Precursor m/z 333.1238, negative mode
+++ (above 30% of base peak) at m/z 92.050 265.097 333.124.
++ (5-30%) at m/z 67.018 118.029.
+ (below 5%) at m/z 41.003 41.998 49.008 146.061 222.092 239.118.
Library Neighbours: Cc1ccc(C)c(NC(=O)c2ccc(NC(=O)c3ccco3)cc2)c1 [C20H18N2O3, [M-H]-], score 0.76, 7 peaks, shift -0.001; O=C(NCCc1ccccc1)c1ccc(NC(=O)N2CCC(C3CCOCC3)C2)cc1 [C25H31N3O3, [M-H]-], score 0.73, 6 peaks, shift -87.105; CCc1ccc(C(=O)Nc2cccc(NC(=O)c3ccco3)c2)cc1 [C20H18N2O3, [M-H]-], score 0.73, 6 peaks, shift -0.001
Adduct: [M-H]-
Neutral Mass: 334.1317
Candidate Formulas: C14H19N6O2P (+1.1 ppm), C20H18N2O3 (-2.0 ppm), C13H23F4O3P (-3.0 ppm), C13H24ClN4O2P (-4.4 ppm), C14H23ClN2O5 (+4.6 ppm); 31 CHNOPSFCl formulas within 5 ppm
Formula: C20H18N2O3
Smiles: Cc1cc(C)cc(NC(=O)c2ccc(NC(=O)c3ccco3)cc2)c1
Instrument: Orbitrap ID-X
Collision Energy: stepped or merged NCE 20/45/60
